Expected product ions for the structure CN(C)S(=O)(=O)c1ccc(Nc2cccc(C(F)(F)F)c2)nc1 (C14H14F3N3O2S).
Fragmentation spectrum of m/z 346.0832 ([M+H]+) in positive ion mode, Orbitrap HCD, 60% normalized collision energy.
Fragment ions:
STRONG [30-100%]: m/z 199.0666 219.0730 237.0635 238.0714 255.0741
MEDIUM [5-30%]: m/z 161.0447 218.0652 227.0792
